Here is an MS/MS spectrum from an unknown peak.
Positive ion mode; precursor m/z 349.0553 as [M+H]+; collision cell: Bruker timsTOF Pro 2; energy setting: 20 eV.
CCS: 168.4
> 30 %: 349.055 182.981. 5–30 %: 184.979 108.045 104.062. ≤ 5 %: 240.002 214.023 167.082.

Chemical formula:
C16H17BrN2O2
Structure, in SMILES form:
CN(CCc1ccc(Br)cc1)C(=O)c1cc(C2CC2)no1
